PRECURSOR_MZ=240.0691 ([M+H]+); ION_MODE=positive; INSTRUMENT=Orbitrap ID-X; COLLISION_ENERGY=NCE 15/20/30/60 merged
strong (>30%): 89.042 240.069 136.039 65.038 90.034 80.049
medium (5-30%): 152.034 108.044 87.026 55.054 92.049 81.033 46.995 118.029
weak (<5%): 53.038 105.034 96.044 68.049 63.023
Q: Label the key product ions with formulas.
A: 105.034 C7H5O+, 55.054 C4H7+, 53.038 C4H5+
Q: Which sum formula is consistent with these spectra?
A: C11H13NO3S
Q: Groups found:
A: carboxylic acid, benzene ring
Q: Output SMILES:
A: O=C(O)c1cccc(N=S2(=O)CCCC2)c1
